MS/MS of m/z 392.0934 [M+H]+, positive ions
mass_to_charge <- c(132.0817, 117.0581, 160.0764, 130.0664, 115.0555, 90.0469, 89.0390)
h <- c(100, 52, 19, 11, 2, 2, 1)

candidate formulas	C19H19Cl2N3O2 (+1.8 ppm), C20H11F2N5O2 (-5.0 ppm), C20H14ClN5O2 (+6.4 ppm), C12H18FN7O3S2 (-9.0 ppm); 159 CHNOPSFCl formulas within 10 ppm
formula	C19H19Cl2N3O2
smiles	C(=O)(CN(C)C(=O)C1CCCc2cccnc21)Nc1c(Cl)cccc1Cl
name	N-(2,6-dichlorophenyl)-2-[N-methyl-1-(5,6,7,8-tetrahydroquinolin-8-yl)formamido]acetamide
instrument	Bruker timsTOF Pro 2
collision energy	60 eV
ccs	186.1
